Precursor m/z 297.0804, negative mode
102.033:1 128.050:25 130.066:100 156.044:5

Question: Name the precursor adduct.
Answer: [M-H-H2O]-
Question: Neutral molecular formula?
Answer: C17H17ClN2O2
Question: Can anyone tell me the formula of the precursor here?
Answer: C17H14ClN2O-
Question: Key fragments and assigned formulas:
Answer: 156.044 C10H6NO-, 130.066 C9H8N-, 128.050 C9H6N-
Question: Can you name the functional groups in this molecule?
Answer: alcohol; urea; benzene ring; aryl chloride
Question: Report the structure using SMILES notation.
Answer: O=C(NCc1cccc(Cl)c1)NC1c2ccccc2CC1O
Question: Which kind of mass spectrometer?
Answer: Bruker timsTOF Pro 2
Question: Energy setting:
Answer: 40 eV
Question: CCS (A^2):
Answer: 172.1
